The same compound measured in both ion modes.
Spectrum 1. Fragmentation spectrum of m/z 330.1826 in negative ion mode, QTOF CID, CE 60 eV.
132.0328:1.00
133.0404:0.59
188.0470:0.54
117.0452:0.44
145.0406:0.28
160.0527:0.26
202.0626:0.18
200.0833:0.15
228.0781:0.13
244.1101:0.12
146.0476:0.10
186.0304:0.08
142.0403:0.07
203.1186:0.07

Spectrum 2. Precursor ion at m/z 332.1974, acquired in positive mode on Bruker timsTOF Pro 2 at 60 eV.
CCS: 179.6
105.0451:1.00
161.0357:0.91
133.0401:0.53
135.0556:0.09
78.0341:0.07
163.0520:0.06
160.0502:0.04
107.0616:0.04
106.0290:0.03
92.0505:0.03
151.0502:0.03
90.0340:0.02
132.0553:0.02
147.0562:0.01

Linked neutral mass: 331.1899 from 330.1826 as [M-H]-; 331.1901 from 332.1974 as [M+H]+
Candidate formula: C18H25N3O3
Assigned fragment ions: from the [M-H]- precursor, 188.0470 C9H6N3O2-, 145.0406 C8H5N2O-, 133.0404 C7H5N2O-, 132.0328 C7H4N2O-, 117.0452 C7H5N2-
Please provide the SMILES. CC(C)(C)Cn1c(=O)[nH]c2cccc(C(=O)NCC3CC(O)C3)c21
